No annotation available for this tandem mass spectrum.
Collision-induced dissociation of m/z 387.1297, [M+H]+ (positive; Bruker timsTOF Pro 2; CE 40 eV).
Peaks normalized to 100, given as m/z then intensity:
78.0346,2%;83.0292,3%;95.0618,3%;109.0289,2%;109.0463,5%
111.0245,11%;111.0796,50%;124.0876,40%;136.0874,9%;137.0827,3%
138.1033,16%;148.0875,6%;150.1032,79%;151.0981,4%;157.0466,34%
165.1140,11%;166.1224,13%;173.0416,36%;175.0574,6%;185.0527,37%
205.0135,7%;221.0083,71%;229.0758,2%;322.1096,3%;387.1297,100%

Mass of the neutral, [M+H]+ basis: 387.1297 - 1.0073 = 386.1224 Da
143 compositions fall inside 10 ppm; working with C16H20F2N4O3S (0.0 ppm; RDBE 8).
Top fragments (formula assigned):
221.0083 C8H7F2O3S+, loss of C8H14N4
205.0135 C8H7F2O2S+, loss of C8H14N4O
165.1140 C8H13N4+, loss of C8H8F2O3S
157.0466 C8H7F2O+, loss of C8H14N4O2S
136.0874 C7H10N3+, loss of C9H11F2NO3S
Hence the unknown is CCc1nc2n(n1)CC(NS(=O)(=O)c1ccc(OCC(F)F)cc1)CC2, corresponding to C16H20F2N4O3S.
